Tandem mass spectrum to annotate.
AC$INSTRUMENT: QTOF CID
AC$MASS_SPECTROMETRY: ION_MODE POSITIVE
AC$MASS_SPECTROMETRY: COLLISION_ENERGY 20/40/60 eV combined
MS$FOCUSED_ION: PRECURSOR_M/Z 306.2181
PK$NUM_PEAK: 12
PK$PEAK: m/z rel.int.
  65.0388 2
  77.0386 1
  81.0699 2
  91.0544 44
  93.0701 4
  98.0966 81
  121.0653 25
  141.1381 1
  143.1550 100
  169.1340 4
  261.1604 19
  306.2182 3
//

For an [M+H]+ ion, the uncharged species has mass 306.2181 - 1.0073 = 305.2108 Da.
Formula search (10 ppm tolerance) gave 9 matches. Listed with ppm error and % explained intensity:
C10H27N9S -0.6 ppm, 73%
C17H27N3O2 +1.6 ppm, 100%
C12H28ClN7 +4.4 ppm, 73%
C10H24FN9O +6.7 ppm, 68%
Chosen: C17H27N3O2. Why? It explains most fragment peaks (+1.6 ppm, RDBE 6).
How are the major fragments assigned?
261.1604 C15H21N2O2+, loss of dimethylamine or ethylamine (C2H7N)
169.1340 C9H17N2O+, loss of C8H11NO
143.1550 C8H19N2+, loss of C9H9NO2
121.0653 C8H9O+, loss of C9H19N3O
98.0966 C6H12N+, loss of C11H16N2O2
93.0701 C7H9+, loss of C10H19N3O2
91.0544 C7H7+, loss of C10H21N3O2; benzyl/tropylium
Matched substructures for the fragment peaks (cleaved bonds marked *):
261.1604 *CC1CCCCN1C(=O)NCc1ccccc1OC
169.1340 *C(=O)N1CCCCC1CN(C)C
143.1550 *N1CCCCC1CN(C)C
121.0653 *Cc1ccccc1OC
The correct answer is 2-[(dimethylamino)methyl]-N-[(2-methoxyphenyl)methyl]piperidine-1-carboxamide, C17H27N3O2, SMILES COc1ccccc1CNC(=O)N1CCCCC1CN(C)C.
